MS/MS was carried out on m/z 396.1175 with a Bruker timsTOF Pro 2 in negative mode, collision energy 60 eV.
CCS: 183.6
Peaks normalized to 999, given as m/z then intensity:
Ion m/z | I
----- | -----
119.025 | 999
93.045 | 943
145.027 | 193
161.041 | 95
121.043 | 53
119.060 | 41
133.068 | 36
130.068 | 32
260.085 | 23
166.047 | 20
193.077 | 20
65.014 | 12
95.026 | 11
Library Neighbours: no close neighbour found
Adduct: [M+HCOO]-
Formula: C17H16F3N3O2
Fragments: 161.041 C10H6FO-; 145.027 C7H4F3-; 119.025 C6H3N2O-; 93.045 C5H5N2-
Smiles: O=C(Cc1cncnc1)N1CC(O)CC1c1ccccc1C(F)(F)F
